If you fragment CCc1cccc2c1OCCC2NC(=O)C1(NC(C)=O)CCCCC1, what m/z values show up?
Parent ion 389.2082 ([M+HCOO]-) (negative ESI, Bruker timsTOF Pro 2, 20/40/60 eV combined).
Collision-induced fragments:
- High (> 30 %): 343.203 [C20H27N2O3-]
- Mid (5–30 %): 301.192 [C18H25N2O2-],148.077 [C9H10NO-],230.155 [C15H20NO-],141.103 [C7H13N2O-]
- Low (≤ 5 %): 146.061 [C9H8NO-],183.114 [C9H15N2O2-],134.073 [C9H10O-],121.065 [C8H9O-]
